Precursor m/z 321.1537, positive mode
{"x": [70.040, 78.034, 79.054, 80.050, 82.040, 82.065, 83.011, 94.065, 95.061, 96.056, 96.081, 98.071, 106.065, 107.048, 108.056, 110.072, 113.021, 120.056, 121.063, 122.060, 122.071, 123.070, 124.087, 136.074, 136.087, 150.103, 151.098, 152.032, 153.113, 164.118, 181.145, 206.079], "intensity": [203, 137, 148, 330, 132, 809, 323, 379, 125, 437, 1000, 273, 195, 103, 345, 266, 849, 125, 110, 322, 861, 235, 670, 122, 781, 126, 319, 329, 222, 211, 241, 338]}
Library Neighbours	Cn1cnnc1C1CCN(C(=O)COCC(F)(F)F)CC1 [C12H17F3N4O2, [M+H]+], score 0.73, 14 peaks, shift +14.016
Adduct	[M+H]+
Formula	C13H19F3N4O2
Smiles	N1(C(=O)COCC(F)(F)F)CCC(c2nncn2CC)CC1
Instrument	Bruker timsTOF Pro 2
Collision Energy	60 eV
Ccs	163.7
